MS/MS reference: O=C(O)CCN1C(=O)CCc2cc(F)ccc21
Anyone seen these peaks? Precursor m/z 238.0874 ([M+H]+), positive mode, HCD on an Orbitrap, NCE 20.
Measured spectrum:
55.0178 14 C3H3O+
150.0714 7 C9H9FN+
166.0664 17 C9H9FNO+
178.0664 100 C10H9FNO+
220.0771 55 C12H11FNO2+
